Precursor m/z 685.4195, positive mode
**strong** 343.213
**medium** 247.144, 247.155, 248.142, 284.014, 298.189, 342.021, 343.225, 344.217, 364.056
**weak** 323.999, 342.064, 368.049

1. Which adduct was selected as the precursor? [2M+H]+
2. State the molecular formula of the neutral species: C19H26N4O2
3. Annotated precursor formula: C38H53N8O4+
4. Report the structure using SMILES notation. COc1ccc2c(c1)CCCN(C(=O)NC(C)c1cnn(C)c1C)C2
5. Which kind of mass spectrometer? Bruker timsTOF Pro 2
6. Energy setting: 20 eV
7. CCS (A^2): 244.1
